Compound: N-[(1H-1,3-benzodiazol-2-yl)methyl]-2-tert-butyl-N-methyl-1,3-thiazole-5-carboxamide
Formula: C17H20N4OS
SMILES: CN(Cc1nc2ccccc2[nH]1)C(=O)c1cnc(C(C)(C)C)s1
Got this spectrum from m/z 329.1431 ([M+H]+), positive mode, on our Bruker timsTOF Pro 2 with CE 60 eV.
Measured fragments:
{77.0397, 21} [C6H5+]
{83.9912, 99} [C3H2NS+]
{86.0068, 3} [C3H4NS+]
{96.0818, 2}
{104.0502, 41}
{131.0611, 100} [C8H7N2+]
{140.0536, 26} [C7H10NS+]
{168.0490, 5} [C8H10NOS+]
CCS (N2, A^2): 186.6
